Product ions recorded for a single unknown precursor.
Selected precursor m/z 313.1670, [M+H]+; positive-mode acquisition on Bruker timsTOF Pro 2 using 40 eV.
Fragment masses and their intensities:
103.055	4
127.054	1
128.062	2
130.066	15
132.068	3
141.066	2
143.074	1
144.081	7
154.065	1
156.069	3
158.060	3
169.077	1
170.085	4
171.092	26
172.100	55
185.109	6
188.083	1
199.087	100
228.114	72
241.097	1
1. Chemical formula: C17H20N4O2
2. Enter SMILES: CNC(=O)C1CN(C(=O)c2ccc(-n3nc(C)cc3C)cc2)C1
3. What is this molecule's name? 1-[4-(3,5-dimethyl-1H-pyrazol-1-yl)benzoyl]-N-methylazetidine-3-carboxamide
